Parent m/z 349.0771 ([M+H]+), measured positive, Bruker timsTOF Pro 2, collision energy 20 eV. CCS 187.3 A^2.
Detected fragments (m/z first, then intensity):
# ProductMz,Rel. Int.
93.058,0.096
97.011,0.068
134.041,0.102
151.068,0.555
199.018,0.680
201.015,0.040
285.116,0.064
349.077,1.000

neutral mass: 348.0692
precursor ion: C15H14FN4O3S+
fragments: 151.068 C8H8FN2+
formula: C15H13FN4O3S
rdbe: 11
groups: sulfonamide, benzene ring, pyridine, aryl fluoride
smiles: Cc1ccc(S(=O)(=O)Nc2nnc(-c3cc(F)ccc3C)o2)cn1
name: N-[5-(5-fluoro-2-methylphenyl)-1,3,4-oxadiazol-2-yl]-6-methylpyridine-3-sulfonamide
